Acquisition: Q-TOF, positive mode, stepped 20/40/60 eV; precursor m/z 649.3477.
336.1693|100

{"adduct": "[2M+Na]+", "formula": "C18H23N3O2", "precursor_ion": "C36H46N6NaO4+", "fragments": "336.1693 C18H23N3NaO2+"}
